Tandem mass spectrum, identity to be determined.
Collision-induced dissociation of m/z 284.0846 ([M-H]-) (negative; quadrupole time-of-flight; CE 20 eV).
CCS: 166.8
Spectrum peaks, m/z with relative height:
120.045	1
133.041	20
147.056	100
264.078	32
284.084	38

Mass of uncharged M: 285.0914. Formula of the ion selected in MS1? C15H11FN3O2-. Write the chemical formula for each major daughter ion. 264.078 C15H10N3O2-; 147.056 C8H7N2O-; 133.041 C7H5N2O-. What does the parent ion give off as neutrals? FH (hydrogen fluoride) to 264.078. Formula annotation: C15H12FN3O2. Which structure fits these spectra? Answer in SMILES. C(#N)c1c(C)ccn(CC(=O)Nc2ccccc2F)c1=O.
